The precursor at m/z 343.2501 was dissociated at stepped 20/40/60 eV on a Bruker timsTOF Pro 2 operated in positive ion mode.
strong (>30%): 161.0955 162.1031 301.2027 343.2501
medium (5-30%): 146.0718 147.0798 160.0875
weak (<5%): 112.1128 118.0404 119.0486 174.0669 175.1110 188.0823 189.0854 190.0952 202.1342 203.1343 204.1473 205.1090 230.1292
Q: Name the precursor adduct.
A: [M+H]+
Q: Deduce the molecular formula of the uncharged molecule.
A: C20H30N4O
Q: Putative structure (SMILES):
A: CC(C)c1cc(C(=O)N2CCCC2C(C)C)c2cnn(C(C)C)c2n1
Q: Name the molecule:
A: 1-[1,6-bis(propan-2-yl)-1H-pyrazolo[3,4-b]pyridine-4-carbonyl]-2-(propan-2-yl)pyrrolidine
